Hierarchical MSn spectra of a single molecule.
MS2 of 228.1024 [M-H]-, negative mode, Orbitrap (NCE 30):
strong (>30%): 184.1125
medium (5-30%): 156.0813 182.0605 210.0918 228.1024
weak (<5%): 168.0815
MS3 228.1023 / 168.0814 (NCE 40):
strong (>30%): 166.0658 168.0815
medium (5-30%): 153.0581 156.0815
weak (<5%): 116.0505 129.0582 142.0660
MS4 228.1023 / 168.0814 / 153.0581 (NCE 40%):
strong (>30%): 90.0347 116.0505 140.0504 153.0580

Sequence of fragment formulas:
C14H14NO2-, minus C2H4O2 gives C12H10N-, minus CH3 gives C11H7N-
1. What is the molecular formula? C14H15NO2
2. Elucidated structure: c12ccccc1c1c([nH]2)C(CC(=O)O)CCC1
